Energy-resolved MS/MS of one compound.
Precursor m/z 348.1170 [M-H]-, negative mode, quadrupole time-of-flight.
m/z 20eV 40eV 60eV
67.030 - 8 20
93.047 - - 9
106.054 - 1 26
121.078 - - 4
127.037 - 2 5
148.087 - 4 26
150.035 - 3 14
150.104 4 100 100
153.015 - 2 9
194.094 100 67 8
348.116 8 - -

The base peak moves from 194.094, C9H12N3O2-, at the lowest energy to 150.104, C8H12N3-, at the highest.
FORMULA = C17H17F2N3O3
SMILES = O=C(O)c1cn[nH]c1C1CCCCN1C(=O)Cc1ccc(F)cc1F
